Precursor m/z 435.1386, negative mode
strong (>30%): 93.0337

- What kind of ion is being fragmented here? [M-H]-
- What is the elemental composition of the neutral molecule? C24H24N2O4S
- how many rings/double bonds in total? 14
- Connectivity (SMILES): O=C(c1ccccc1)N1CCCc2cc(NS(=O)(=O)CCOc3ccccc3)ccc21
- MS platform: Orbitrap ID-X
- Collision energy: 30% (normalized)
